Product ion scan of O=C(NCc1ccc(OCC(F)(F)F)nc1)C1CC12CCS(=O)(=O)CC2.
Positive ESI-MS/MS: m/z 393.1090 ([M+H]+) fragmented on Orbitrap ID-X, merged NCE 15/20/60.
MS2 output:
│ m/e │ Relative % │
│ 53.0385 │ 25 │
│ 91.0541 │ 9 │
│ 93.0573 │ 4 │
│ 93.0698 │ 22 │
│ 95.0491 │ 5 │
│ 108.0444 │ 5 │
│ 160.0569 │ 3 │
│ 162.0526 │ 15 │
│ 190.0474 │ 100 │
│ 207.0741 │ 3 │
│ 393.1085 │ 25 │
